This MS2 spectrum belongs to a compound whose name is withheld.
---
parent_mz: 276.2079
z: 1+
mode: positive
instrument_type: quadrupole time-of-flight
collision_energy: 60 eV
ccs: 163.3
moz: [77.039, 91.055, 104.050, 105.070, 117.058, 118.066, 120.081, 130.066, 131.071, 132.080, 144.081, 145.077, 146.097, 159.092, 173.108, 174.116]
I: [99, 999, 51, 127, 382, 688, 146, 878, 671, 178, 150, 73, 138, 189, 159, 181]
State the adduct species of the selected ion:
[M+H]+
Give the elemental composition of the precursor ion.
C16H26N3O+
Major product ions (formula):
130.066 C9H8N+, 118.066 C8H8N+, 91.055 C7H7+
Which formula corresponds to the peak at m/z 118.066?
C8H8N+
Identify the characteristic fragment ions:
91.055 = benzyl/tropylium; 77.039 = phenyl
Which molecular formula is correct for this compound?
C16H25N3O
Sum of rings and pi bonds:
6
Which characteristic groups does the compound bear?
amide, tertiary amine, aniline nitrogen, benzene ring, piperazine
Structure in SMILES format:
C(=O)(CCC)NCc1ccccc1N1CCN(C)CC1
Exam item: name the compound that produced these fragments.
N-{[2-(4-methylpiperazin-1-yl)phenyl]methyl}butanamide
